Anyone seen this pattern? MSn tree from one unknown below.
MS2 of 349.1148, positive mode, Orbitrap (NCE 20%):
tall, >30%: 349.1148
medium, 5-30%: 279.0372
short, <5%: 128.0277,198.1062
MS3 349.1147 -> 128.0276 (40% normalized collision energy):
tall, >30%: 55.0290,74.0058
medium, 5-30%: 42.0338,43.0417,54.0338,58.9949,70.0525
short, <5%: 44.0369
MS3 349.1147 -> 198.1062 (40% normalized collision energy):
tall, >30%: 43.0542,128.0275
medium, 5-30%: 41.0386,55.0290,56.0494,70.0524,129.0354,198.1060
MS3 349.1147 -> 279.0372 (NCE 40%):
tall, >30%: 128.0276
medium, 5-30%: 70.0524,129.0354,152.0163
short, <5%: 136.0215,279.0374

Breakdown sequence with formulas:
C16H21N4OS2+ -(C12H15NOS)-> C4H6N3S+
C16H21N4OS2+ -(C7H5NOS)-> C9H16N3S+
C16H21N4OS2+ -(C5H10)-> C11H11N4OS2+
{"adduct": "[M+H]+", "formula": "C16H20N4OS2", "smiles": "c1cccc2c1sc(=O)n2Cc1nnc(SCCC(C)C)n1C"}
